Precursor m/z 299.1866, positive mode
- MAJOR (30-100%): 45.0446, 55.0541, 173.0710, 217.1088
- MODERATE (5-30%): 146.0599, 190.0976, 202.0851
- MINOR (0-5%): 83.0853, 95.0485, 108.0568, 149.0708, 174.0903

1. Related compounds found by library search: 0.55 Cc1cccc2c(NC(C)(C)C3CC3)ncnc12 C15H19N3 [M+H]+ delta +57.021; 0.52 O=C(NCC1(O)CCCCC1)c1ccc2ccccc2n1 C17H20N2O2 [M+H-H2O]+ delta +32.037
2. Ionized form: [M+H]+
3. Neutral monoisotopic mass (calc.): 298.1794
4. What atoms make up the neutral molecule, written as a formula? C17H22N4O
5. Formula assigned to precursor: C17H23N4O+
6. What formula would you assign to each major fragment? 217.1088 C11H13N4O+; 202.0851 C10H10N4O+; 55.0541 C4H7+
7. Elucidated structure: COc1ccc(Nc2cc(NC3CCCCC3)ncn2)cc1
8. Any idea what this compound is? VUT-MK142
9. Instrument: Orbitrap ID-X
10. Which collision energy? 60% (normalized)
